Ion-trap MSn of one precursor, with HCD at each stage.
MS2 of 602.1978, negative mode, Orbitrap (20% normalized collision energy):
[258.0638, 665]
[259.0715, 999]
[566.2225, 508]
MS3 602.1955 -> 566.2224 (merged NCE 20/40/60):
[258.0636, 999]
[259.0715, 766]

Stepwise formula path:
C32H30ClFN5O4- -(ClH)-> C32H29FN5O4-
{"adduct": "[M+Cl]-", "formula": "C32H30FN5O4", "name": "Mezigdomide", "smiles": "N#Cc1ccc(N2CCN(Cc3ccc(COc4cccc5c4CN(C4CCC(=O)NC4=O)C5=O)cc3)CC2)c(F)c1"}
